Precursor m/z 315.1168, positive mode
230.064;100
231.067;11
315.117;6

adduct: [M+H-NH3]+
formula: C17H21N3O2S
precursor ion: C17H19N2O2S+
smiles: CC(C(N)=O)N(C)C(=O)c1c(-n2cccc2)sc2c1CCCC2
instrument: Bruker timsTOF Pro 2
collision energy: 20 eV
ccs: 169.4
